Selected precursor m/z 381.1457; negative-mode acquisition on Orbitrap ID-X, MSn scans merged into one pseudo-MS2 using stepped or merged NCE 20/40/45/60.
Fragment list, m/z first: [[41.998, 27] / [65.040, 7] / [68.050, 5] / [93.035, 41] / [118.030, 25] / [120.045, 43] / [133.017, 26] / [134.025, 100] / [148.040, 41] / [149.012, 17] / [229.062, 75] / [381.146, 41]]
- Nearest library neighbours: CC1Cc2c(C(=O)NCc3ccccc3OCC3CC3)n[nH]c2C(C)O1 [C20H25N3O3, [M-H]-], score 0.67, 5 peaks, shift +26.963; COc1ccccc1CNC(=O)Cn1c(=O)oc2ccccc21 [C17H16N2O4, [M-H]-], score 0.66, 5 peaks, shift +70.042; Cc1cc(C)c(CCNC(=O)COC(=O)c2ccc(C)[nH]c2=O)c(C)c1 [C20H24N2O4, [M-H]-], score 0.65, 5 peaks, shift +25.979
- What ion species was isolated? [M-H]-
- Exact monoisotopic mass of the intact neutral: 382.1529
- Neutral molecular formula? C21H22N2O5
- Major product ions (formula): 229.062 C12H9N2O3-, 134.025 C7H4NO2-, 120.045 C7H6NO-
- Structural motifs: amide; methoxy; benzene ring
- Annotated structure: O=c1[nH]c2cccc(C(=O)N(Cc3ccccc3OC)CC3CCCO3)c2o1
